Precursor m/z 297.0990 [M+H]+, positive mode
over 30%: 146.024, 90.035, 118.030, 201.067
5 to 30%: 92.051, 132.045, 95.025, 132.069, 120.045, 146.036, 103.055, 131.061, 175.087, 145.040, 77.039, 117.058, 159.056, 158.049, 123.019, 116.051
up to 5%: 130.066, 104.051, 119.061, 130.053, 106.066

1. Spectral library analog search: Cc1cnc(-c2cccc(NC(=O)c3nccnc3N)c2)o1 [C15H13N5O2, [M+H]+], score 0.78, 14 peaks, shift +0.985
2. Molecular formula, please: C15H12N4O3
3. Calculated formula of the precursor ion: C15H13N4O3+
4. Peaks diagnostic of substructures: 77.039 = phenyl
5. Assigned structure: Cc1cnc(-c2cccc(NC(=O)c3ccc(=O)[nH]n3)c2)o1
6. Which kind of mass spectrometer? Bruker timsTOF Pro 2
7. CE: 60 eV
8. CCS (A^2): 174.8
